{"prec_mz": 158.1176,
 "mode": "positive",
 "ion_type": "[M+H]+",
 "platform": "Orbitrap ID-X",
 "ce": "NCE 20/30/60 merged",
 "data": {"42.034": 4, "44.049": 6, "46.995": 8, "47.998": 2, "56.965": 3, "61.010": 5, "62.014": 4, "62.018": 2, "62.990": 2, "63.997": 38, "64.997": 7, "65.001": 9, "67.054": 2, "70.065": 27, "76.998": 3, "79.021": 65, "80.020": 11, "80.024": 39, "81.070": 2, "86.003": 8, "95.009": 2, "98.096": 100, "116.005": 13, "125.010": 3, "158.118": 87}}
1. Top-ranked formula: C8H15NO2
2. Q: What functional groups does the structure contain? carboxylic acid; tertiary amine; piperidine
3. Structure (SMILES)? CN1CCCCC1CC(=O)O
